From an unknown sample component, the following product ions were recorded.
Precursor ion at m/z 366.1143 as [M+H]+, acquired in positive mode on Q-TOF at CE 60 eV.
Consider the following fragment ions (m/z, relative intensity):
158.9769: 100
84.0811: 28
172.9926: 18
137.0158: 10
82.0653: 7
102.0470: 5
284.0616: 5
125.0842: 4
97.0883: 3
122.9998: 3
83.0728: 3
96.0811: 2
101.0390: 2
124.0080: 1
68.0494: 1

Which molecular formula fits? C18H21Cl2N3O. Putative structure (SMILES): Cc1nccn1CC1CCCN1C(=O)CCc1ccc(Cl)cc1Cl.
